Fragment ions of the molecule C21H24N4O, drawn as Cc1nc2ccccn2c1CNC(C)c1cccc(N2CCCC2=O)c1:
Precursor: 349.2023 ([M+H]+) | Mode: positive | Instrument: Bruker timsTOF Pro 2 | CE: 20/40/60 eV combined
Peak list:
# m/e | Abund | annotation
78.0338 | 0.09 | 
118.0529 | 0.03 | C7H6N2+
119.0600 | 0.02 | C7H7N2+
133.0766 | 0.87 | C8H9N2+
145.0768 | 1.00 | C9H9N2+
170.0967 | 0.05 | C12H12N+
188.1080 | 0.16 | C12H14NO+
349.2024 | 0.60 | C21H25N4O+
